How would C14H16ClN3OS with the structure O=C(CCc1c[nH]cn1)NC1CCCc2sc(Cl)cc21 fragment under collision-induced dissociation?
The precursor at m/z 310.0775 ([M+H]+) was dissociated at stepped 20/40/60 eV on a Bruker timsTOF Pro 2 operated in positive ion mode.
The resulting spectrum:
310.0775 11
171.0039 100
140.0827 45
137.0186 5
136.0349 53
135.0275 47
134.0196 4
130.9725 5
123.0562 55
95.0609 10
91.0551 12
81.0451 21
